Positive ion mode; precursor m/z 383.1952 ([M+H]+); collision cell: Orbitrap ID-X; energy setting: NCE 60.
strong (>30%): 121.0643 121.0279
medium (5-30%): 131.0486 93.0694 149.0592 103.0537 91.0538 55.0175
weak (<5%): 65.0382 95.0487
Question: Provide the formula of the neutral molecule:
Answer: C22H26N2O4
Question: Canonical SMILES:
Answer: CCOc1ccc(N2CC(CNC(=O)c3ccccc3OCC)CC2=O)cc1
